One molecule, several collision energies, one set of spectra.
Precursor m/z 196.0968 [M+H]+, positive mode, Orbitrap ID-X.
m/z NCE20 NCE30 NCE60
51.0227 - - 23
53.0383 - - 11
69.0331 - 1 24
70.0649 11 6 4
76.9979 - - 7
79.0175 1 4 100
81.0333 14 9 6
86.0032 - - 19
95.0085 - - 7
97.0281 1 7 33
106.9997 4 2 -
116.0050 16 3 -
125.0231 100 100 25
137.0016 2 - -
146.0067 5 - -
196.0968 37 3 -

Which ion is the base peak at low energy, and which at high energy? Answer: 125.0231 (C6H5O3+) and 79.0175 (C5H3O+), respectively.
{"fragments": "125.0231 C6H5O3+; 97.0281 C5H5O2+; 81.0333 C5H5O+; 79.0175 C5H3O+; 70.0649 C4H8N+; 69.0331 C4H5O+; 53.0383 C4H5+; 51.0227 C4H3+", "formula": "C10H13NO3", "smiles": "OC(=O)c1ccc(CN2CCCC2)o1"}
